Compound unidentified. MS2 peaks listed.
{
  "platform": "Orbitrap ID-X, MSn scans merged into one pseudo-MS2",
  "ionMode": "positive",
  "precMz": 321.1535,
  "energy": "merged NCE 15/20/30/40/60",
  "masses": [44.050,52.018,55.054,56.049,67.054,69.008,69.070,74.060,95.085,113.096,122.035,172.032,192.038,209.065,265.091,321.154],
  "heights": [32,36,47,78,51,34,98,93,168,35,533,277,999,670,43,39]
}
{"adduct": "[M+H]+", "neutral_mass": "320.1460", "precursor_ion": "C13H20F3N4O2+", "fragments": "209.065 C6H8F3N4O+; 192.038 C6H5F3N3O+; 122.035 C5H4N3O+", "formula": "C13H19F3N4O2", "rdbe": "5", "groups": "urea; pyrazole; trifluoromethyl", "smiles": "CC1(C)CC(NC(=O)Nc2ccn(CC(F)(F)F)n2)CCO1"}
